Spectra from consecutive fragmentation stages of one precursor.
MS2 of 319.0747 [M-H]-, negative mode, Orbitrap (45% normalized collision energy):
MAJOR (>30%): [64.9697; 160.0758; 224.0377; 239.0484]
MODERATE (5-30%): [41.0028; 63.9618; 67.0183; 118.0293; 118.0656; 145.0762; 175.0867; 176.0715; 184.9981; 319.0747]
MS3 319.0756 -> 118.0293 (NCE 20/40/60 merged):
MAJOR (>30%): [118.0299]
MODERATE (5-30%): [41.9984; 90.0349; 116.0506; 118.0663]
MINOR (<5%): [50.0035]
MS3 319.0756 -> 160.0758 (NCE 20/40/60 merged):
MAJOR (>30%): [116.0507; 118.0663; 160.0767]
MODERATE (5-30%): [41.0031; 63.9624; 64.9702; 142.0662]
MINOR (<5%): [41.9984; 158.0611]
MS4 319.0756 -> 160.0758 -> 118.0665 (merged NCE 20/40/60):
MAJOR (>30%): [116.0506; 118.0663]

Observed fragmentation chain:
C15H15N2O4S- -(C5H5NO3S)-> C10H10NO- -(C2H2O)-> C8H8N-
Question: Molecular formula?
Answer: C15H16N2O4S
Question: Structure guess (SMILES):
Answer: CC(=O)N1CCc2cc(S(=O)(=O)NCc3ccco3)ccc21
